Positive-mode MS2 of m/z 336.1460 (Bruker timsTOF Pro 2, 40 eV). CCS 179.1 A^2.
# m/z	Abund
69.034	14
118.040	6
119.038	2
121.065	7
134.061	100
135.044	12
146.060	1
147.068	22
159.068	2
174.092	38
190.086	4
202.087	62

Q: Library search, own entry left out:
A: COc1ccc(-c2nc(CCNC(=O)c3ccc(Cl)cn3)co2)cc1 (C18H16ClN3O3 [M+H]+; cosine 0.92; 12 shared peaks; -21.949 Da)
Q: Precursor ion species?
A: [M+H]+
Q: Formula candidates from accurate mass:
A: C15H26FNO2S2 (-0.5 ppm), C13H20F3N5S (-1.3 ppm), C18H17N5O2 (+1.5 ppm); 48 CHNOPSFCl formulas within 10 ppm
Q: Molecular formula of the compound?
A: C18H17N5O2
Q: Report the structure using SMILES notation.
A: COc1ccc(-c2nc(CCNc3ncnc4[nH]ccc34)co2)cc1
Q: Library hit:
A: N-{2-[2-(4-methoxyphenyl)-1,3-oxazol-4-yl]ethyl}-7H-pyrrolo[2,3-d]pyrimidin-4-amine
